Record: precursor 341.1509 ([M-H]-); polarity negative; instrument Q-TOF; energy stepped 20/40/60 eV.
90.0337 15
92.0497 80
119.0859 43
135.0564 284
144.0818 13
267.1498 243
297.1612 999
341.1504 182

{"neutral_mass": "342.1580", "candidate_formulas": "C19H22N2O4 (+0.6 ppm), C13H28Cl2N4O2 (-2.2 ppm), C11H27ClN6O2S (-6.7 ppm), C19H23ClN4 (-8.6 ppm), C11H23FN4O7 (+9.1 ppm); 58 CHNOPSFCl formulas within 10 ppm", "formula": "C19H22N2O4", "fragments": "297.1612 C18H21N2O2-, 267.1498 C17H19N2O-, 135.0564 C7H7N2O-, 119.0859 C9H11-, 92.0497 C6H6N-", "neutral_losses": "CO2 (carbon dioxide) to 297.1612", "groups": "carboxylic acid, amide, alcohol, benzene ring, pyridine", "smiles": "Cc1cc(C)c(C(CO)NC(=O)c2ccc(C(=O)O)c(C)n2)c(C)c1"}
